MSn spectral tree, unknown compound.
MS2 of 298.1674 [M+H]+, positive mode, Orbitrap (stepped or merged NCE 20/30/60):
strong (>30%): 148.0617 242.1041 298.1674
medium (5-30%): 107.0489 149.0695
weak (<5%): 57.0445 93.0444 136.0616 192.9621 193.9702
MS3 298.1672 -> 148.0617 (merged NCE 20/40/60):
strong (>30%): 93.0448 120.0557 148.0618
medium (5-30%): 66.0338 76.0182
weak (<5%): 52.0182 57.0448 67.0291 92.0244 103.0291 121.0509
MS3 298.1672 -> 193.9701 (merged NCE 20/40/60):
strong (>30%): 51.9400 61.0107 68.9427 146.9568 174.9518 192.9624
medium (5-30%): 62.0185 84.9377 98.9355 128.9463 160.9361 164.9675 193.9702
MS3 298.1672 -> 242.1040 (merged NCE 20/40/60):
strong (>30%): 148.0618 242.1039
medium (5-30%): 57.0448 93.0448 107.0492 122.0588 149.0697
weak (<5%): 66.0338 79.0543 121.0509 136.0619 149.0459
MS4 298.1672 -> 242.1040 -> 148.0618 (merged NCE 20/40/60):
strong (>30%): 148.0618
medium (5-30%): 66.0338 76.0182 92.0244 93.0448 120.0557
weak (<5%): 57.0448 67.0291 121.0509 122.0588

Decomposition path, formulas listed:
C16H20N5O+ -(C10H14O)-> C6H6N5+
C16H20N5O+ -(C4H8)-> C12H12N5O+ -(C6H6O)-> C6H6N5+
- Molecular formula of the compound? C16H19N5O
- SMILES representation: CC(C)(C)n1nc(Cc2ccccc2O)c2c(N)ncnc21
- Which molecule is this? 2OH-BNPP1
